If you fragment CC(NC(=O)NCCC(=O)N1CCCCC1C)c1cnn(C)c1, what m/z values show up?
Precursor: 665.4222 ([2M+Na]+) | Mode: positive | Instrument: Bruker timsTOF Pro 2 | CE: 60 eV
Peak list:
strong (>30%): 344.2067 [C16H27N5NaO2+]
medium (5-30%): 193.1313 [C9H18N2NaO+] 219.1107 [C10H16N2NaO2+] 236.1385
Ion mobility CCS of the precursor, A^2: 257.4
